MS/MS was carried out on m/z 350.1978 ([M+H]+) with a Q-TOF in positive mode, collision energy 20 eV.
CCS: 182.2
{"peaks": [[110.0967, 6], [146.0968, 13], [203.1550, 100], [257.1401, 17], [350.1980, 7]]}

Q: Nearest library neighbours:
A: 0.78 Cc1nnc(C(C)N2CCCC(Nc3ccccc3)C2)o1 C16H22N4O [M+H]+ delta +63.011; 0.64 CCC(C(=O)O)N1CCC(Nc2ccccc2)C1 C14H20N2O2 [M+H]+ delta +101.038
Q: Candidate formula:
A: C20H23N5O
Q: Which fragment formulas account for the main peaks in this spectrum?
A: 257.1401 C14H17N4O+; 203.1550 C13H19N2+; 146.0968 C10H12N+; 110.0967 C7H12N+
Q: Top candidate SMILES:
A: CC(c1nc(-c2cccnc2)no1)N1CCC(Nc2ccccc2)CC1
